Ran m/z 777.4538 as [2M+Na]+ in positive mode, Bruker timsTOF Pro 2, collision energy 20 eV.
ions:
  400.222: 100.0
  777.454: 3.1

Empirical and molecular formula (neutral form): C20H31N3O4
